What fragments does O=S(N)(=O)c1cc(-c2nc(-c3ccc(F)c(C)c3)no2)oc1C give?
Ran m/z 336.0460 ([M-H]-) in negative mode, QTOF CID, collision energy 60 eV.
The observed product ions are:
No.          peak_mz      I
======================================
1            61.9700      8
2            63.9617      9
3            77.9653      8
4            79.9805      100
5            89.9976      3
6            94.0289      3
7            119.0267     4
8            149.0521     9
Ion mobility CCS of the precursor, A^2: 184.2
